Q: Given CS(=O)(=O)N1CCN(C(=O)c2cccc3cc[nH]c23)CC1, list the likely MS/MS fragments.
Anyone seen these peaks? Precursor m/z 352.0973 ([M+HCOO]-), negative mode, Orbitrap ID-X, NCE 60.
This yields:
strong (30-100%):
41.9981 [CNO-] 93.9963 [CH4NO2S-] 116.0501 [C8H6N-] 159.0557 [C9H7N2O-] 185.0714 [C11H9N2O-] 228.1136 [C13H14N3O-]
medium (5-30%):
44.9977 78.9728 [HNO2S-] 78.9854 [CH3O2S-] 141.0453 [C9H5N2-] 158.0605
